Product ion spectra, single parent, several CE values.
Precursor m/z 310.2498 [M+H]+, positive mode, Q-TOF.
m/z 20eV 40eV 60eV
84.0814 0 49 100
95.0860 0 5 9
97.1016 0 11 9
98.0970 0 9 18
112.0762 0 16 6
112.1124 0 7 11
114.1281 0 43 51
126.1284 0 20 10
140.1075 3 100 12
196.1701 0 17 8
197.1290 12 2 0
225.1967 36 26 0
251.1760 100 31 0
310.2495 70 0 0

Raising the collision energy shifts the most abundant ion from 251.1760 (C14H23N2O2+) to 84.0814 (C5H10N+).
Q: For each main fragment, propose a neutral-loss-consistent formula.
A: 251.1760 C14H23N2O2+, 225.1967 C13H25N2O+, 197.1290 C10H17N2O2+, 196.1701 C12H22NO+, 140.1075 C8H14NO+, 126.1284 C8H16N+, 114.1281 C7H16N+, 112.1124 C7H14N+
Q: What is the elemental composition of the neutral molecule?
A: C17H31N3O2
Q: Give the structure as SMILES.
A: CC1CCCN(C(=O)C2CCCN(C(=O)NC(C)C)C2)CC1
